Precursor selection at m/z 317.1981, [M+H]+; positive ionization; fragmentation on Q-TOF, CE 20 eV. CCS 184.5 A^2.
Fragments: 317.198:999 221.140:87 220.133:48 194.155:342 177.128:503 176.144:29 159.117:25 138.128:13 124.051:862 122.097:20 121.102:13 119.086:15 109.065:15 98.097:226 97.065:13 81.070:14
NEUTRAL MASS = 316.1899
PRECURSOR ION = C17H25N4O2+
FRAGMENTS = 221.140 C11H17N4O+; 220.133 C13H18NO2+; 194.155 C12H20NO+; 177.128 C12H17O+; 124.051 C5H6N3O+; 98.097 C6H12N+
FORMULA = C17H24N4O2
RDBE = 8
GROUPS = urea; piperidine; furan; pyrazole
SMILES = CCc1ccc(C2CC(C)CCN2C(=O)Nc2cnn(C)c2)o1
NAME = 2-(5-ethylfuran-2-yl)-4-methyl-N-(1-methyl-1H-pyrazol-4-yl)piperidine-1-carboxamide
